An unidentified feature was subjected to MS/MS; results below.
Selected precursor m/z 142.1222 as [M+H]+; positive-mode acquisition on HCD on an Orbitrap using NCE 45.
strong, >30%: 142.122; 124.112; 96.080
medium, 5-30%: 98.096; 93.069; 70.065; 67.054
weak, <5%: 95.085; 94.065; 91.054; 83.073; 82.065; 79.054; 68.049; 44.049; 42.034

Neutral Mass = 141.1154
Precursor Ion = C8H16NO+
Fragments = 124.112 C8H14N+, 96.080 C6H10N+, 67.054 C5H7+
Neutral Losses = H2O (water) to 124.112
Diagnostic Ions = 70.065 = pyrrolinium (proline/pyrrolidine immonium)
Formula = C8H15NO
Rdbe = 2
Class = Alkaloids and derivatives > Tropane alkaloids
Np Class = Alkaloids > Ornithine alkaloids > Tropane alkaloids
Groups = alcohol; tertiary amine; piperidine; pyrrolidine
Name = Tropine
Smiles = CN1C2CCC1CC(O)C2
Reported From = Duboisia myoporoides, Datura inoxia, Hyoscyamus albus and 24 more
